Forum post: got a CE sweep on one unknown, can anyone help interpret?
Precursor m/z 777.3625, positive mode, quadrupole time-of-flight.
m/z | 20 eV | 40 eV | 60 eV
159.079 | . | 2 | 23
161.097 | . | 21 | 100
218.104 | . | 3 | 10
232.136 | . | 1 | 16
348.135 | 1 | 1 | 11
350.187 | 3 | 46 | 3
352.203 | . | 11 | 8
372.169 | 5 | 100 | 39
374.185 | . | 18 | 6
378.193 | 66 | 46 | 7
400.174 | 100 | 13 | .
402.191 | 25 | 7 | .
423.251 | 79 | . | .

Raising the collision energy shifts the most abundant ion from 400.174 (C21H23N5NaO2+) to 161.097 (C11H13O+).
Question: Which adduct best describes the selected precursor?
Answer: [2M+Na]+
Question: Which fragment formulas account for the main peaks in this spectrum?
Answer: 400.174 C21H23N5NaO2+, 218.104 C10H12N5O+, 161.097 C11H13O+, 159.079 C9H12NaO+
Question: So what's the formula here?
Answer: C21H23N5O2
Question: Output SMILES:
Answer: COc1cccc(C2CC(N(C)C(=O)Cn3nnc(-c4ccccc4)n3)C2)c1
